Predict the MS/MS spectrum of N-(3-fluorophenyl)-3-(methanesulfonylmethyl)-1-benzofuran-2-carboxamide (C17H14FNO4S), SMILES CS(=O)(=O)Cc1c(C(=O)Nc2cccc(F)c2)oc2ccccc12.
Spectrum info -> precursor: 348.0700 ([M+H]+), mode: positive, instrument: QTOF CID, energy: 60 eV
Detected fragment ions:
77.0387	129
91.0545	159
95.0295	481
102.0341	97
103.0547	207
122.0403	379
131.0491	180
145.0286	90
150.0355	999
165.0702	120
222.0713	186
238.0663	100
CCS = 178.8
